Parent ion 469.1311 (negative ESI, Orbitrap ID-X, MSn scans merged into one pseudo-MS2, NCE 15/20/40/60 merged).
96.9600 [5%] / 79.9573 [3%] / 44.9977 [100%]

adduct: [M+HCOO]-
candidate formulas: C20H18ClFN8 (+0.5 ppm), C19H25ClN4O3S (-1.6 ppm), C12H25ClN10OS2 (-3.2 ppm), C14H27F2O10P (+4.5 ppm); 117 CHNOPSFCl formulas within 5 ppm
formula: C19H25ClN4O3S
groups: methoxy, sulfonamide, benzene ring, piperidine, aryl chloride
smiles: c1(S(=O)(=O)N2CCCC(c3nnc4n3CCCCC4)C2)ccc(OC)c(Cl)c1
